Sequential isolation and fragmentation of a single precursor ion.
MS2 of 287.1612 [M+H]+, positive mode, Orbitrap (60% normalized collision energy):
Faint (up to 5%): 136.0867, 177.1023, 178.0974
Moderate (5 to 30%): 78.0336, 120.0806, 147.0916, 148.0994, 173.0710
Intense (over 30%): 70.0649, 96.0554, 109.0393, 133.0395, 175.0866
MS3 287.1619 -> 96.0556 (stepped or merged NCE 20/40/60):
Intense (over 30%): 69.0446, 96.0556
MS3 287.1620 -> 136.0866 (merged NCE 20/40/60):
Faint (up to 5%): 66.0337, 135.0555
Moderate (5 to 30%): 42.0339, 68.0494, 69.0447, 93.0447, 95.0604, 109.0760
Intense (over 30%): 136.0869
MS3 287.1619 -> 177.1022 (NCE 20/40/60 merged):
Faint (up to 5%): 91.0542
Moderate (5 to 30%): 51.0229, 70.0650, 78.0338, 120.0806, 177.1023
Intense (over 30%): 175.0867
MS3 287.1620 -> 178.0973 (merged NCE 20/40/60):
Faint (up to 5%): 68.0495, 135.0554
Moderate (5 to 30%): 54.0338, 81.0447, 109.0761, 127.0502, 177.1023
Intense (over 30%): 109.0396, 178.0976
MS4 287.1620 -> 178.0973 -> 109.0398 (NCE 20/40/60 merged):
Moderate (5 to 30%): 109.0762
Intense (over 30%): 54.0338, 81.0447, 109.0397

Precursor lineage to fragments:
C14H19N6O+ -(C10H13N3O)-> C4H6N3+
C14H19N6O+ -(C7H9N3O)-> C7H10N3+
C14H19N6O+ -(C4H6N4)-> C10H13N2O+
C14H19N6O+ -(C5H7N3)-> C9H12N3O+
Formula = C14H18N6O
Smiles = Cn1ncc(CNC(=O)c2ccc(N3CCCC3)nc2)n1
